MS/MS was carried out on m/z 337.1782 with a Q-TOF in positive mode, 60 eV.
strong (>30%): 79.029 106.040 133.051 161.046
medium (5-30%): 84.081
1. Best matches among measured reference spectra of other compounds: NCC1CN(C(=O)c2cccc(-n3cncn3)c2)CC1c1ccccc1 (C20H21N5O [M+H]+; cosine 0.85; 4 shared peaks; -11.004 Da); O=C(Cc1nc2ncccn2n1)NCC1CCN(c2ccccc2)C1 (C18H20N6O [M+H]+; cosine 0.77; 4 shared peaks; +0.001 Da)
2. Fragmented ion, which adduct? [M+H]+
3. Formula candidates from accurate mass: C15H29O6P (+2.2 ppm), C18H20N6O (+3.2 ppm), C14H25FN2O6 (+3.7 ppm), C14H26ClFN4O2 (-5.7 ppm), C17H24N2O5 (+7.1 ppm); 38 CHNOPSFCl formulas within 10 ppm
4. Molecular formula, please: C18H20N6O
5. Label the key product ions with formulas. 161.046 C7H5N4O+, 133.051 C6H5N4+, 84.081 C5H10N+
6. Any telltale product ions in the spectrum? 84.081 = tetrahydropyridinium (piperidine type)
7. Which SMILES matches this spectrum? O=C(Cc1nc2ncccn2n1)N1CCC(Nc2ccccc2)CC1
